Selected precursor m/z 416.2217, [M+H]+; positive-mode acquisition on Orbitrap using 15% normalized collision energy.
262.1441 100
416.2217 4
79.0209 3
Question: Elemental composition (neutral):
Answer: C27H29NO3
Question: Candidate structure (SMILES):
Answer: C12=C(CC(C)(C)CC1=O)NC(C)=C(C(=O)OCC)C2c1ccc(-c2ccccc2)cc1
Question: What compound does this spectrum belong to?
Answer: ITD-1
